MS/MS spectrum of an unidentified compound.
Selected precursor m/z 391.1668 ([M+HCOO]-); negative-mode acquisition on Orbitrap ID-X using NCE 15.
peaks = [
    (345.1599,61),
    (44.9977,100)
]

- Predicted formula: C22H22N2O2
- Can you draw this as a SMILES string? Cc1ccc(OCc2ccc(C(=O)NCc3cccnc3)cc2)cc1C
- What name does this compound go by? 4-[(3,4-dimethylphenoxy)methyl]-N-(pyridin-3-ylmethyl)benzamide
